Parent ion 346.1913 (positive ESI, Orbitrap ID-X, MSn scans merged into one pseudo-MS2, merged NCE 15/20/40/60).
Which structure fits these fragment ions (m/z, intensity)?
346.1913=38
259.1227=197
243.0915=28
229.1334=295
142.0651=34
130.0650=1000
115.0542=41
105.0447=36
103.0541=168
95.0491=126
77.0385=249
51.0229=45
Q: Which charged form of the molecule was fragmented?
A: [M+H]+
Q: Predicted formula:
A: C22H23N3O
Q: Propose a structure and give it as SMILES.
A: CCCC(=O)N(Cc1cccc2[nH]ccc12)Cc1cccc2[nH]ccc12
